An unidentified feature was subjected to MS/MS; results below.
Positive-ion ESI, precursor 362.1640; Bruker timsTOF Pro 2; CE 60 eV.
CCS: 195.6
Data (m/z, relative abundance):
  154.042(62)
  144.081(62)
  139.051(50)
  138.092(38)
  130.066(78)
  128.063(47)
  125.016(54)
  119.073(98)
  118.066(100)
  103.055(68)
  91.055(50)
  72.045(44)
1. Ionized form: [M+H]+
2. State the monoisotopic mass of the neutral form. 361.1557
3. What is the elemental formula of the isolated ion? C19H25ClN3O2+
4. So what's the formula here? C19H24ClN3O2
5. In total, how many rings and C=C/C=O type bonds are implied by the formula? 9
6. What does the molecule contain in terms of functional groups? amide, secondary amine, benzene ring, piperazine, aryl chloride
7. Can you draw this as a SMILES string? CCC(CC)c1cc(C(=O)N2CCNC(c3ccccc3Cl)C2)on1
